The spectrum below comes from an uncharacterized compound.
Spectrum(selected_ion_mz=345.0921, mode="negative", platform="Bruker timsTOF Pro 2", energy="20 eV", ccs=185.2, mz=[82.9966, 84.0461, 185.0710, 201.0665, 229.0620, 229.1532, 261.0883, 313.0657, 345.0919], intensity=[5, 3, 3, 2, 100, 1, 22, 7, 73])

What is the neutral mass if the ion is [M-H]-? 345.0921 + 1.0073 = 346.0994 Da.
formula_candidates=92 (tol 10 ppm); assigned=C17H18N2O4S; error=+1.9 ppm; rdbe=10
Product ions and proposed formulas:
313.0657 C16H13N2O3S-, loss of methanol (CH4O)
261.0883 C13H13N2O4-, loss of C4H4S
229.0620 C12H9N2O3-, loss of C5H8OS
185.0710 C11H9N2O-, loss of C6H8O3S
82.9966 C4H3S-, loss of C13H14N2O4
Likely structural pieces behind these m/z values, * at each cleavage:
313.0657 *C(=O)CCCNC(=O)c1cccc(NC(=O)c2cccs2)c1
261.0883 *C(=O)Nc1cccc(C(=O)NCCCC(=O)OC)c1
229.0620 *C(=O)CCCNC(=O)c1cccc(NC(*)=O)c1
82.9966 *c1cccs1
Result: methyl 4-{[3-(thiophene-2-amido)phenyl]formamido}butanoate | C17H18N2O4S | COC(=O)CCCNC(=O)c1cccc(NC(=O)c2cccs2)c1
